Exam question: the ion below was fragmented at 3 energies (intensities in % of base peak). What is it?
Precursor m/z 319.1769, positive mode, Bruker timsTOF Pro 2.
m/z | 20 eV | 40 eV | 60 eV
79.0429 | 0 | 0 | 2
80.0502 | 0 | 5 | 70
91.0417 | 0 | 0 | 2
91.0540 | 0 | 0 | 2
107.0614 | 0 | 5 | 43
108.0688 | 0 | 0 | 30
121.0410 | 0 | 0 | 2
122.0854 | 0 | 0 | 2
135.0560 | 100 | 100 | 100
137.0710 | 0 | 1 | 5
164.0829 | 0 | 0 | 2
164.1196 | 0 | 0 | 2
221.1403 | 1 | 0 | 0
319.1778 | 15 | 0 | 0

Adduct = [M+H]+
Formula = C16H22N4O3
Smiles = c1cc(C(=O)N2CCN(C(=O)C3CCCO3)CC2)cnc1NC
